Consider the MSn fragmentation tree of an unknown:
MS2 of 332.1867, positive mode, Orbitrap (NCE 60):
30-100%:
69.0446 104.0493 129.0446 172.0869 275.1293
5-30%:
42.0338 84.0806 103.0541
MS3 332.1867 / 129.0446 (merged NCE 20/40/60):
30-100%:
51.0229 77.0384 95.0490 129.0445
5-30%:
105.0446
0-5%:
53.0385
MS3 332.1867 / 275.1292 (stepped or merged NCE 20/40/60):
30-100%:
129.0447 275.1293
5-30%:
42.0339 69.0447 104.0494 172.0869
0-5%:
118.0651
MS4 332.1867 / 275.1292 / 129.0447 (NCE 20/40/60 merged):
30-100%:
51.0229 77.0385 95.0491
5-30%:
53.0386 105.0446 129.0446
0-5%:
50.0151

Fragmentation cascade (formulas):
C20H22N5+, minus C3H7N gives C17H15N4+
Question: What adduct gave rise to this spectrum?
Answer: [M+H]+
Question: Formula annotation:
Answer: C20H21N5
Question: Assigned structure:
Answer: CN1CCN(c2nnc(-c3ccccc3)c(-c3ccccc3)n2)CC1
Question: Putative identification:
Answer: 3-(4-methylpiperazino)-5,6-diphenyl-1,2,4-triazine
